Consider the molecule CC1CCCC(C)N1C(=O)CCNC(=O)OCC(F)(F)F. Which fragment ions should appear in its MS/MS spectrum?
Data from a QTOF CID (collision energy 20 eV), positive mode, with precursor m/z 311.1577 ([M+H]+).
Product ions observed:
strong (>30%): 114.1280 [C7H16N+] 311.1586 [C13H22F3N2O3+]
medium (5-30%): 98.0241 [C4H4NO2+] 198.0382 [C6H7F3NO3+] 211.1451
weak (<5%): 156.0274 [C4H5F3NO2+]
CCS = 169.6
